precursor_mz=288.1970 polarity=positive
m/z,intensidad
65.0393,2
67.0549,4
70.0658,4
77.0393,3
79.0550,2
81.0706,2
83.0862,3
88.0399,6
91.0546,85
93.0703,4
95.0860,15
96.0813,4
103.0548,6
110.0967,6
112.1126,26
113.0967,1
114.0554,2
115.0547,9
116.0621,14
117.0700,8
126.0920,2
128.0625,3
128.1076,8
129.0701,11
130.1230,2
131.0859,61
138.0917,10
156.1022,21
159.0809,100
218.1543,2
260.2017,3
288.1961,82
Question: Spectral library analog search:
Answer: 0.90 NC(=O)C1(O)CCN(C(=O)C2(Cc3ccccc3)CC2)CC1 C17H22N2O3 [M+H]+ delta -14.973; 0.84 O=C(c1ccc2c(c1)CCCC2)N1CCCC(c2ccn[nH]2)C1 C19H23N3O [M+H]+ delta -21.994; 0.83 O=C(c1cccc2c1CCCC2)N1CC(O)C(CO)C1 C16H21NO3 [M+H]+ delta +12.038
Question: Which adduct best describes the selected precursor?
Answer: [M+H]+
Question: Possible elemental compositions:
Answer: C15H26FNO3 (+0.2 ppm), C18H25NO2 (+4.2 ppm), C8H23F2N7O2 (+5.6 ppm), C15H29NO2S (-7.6 ppm), C11H22FN7O (+9.5 ppm); 9 CHNOPSFCl formulas within 10 ppm
Question: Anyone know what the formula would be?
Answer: C18H25NO2
Question: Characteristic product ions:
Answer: 91.0546 = benzyl/tropylium
Question: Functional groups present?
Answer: amide, alcohol, benzene ring
Question: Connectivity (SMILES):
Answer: O=C(N1CCCC(CO)CC1)C1(Cc2ccccc2)CC1
Question: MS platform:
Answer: Bruker timsTOF Pro 2
Question: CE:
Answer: stepped 20/40/60 eV
